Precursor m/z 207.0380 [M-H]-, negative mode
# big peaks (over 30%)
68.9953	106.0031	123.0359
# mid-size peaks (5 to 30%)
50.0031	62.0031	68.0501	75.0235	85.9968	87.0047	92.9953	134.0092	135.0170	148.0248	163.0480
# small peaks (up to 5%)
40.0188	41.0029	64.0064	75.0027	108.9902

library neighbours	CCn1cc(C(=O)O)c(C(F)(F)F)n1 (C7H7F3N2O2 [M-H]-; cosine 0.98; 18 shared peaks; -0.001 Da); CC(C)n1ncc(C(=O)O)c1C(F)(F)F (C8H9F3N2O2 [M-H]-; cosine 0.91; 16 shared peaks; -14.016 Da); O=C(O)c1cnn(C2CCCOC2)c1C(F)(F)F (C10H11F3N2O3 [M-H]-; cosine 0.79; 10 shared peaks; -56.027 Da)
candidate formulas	C5H12N4OS2 (+0.1 ppm), C12H10ClF (-1.1 ppm), C10H6F2N2O (+2.2 ppm), C7H7F3N2O2 (-3.3 ppm)
formula	C7H7F3N2O2
fragments	163.0480 C6H6F3N2-; 135.0170 C4H2F3N2-; 134.0092 C4HF3N2-; 123.0359 C6H4FN2-; 68.9953 CF3-
groups	carboxylic acid, pyrazole, trifluoromethyl
smiles	CCn1ncc(C(=O)O)c1C(F)(F)F
instrument	Orbitrap ID-X
collision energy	60% (normalized)
